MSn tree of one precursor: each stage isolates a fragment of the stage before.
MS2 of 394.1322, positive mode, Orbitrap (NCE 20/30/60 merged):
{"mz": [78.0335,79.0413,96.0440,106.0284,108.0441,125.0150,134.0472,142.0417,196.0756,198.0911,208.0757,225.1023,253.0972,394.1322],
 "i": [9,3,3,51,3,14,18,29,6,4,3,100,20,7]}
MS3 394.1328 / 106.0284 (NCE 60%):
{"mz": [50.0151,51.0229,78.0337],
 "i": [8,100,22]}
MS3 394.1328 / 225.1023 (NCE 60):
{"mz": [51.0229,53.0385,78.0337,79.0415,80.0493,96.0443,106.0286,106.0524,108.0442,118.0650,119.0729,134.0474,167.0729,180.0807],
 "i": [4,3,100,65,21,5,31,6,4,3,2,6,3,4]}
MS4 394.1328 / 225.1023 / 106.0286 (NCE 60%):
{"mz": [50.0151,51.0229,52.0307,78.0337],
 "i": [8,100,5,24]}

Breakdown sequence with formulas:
C22H21ClN3O2+, minus C16H17ClN2O gives C6H4NO+
C22H21ClN3O2+, minus C8H8ClNO gives C14H13N2O+, minus C8H9N gives C6H4NO+
Adduct: [M+H]+
Formula: C22H20ClN3O2
Smiles: O=C(NC(Cc1ccccc1)C(=O)NCc1ccccc1Cl)c1cccnc1
